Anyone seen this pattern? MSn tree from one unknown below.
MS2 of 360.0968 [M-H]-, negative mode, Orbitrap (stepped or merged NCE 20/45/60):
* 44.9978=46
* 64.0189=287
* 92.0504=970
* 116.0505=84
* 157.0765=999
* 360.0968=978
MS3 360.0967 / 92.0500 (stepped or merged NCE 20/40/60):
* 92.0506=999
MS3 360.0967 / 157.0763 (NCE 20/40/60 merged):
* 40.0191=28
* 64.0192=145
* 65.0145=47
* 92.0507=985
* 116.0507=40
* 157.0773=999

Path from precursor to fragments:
C18H13F3N3O2-, minus C12H7F3N2O2 gives C6H6N-
C18H13F3N3O2-, minus C8H4F3NO2 gives C10H9N2-
Write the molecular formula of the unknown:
C18H14F3N3O2
Any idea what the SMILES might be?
FC(F)Oc1ccc(NC(=O)c2cc(C)n(-c3ccccc3)n2)cc1F
